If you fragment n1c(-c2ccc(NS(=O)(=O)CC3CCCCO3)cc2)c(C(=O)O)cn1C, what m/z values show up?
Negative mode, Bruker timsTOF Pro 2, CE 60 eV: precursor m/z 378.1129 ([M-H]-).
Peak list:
{"mz_values": [157.064, 172.087, 170.071, 171.079, 155.049, 144.056],
 "intensity_values": [100, 7, 7, 6, 4, 3],
 "label": ["", "C10H10N3-", "C10H8N3-", "", "", ""]}
CCS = 207.7
